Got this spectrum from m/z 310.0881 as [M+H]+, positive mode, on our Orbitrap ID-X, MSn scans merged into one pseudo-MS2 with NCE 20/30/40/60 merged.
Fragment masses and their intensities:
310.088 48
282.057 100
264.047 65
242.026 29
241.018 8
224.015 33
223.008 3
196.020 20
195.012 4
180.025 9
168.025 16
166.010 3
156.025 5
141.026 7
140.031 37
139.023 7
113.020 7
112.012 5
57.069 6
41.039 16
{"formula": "C15H13F2NO4", "smiles": "CCOC(=O)c1cn2c3c(c(F)c(F)cc3c1=O)OCC2C"}
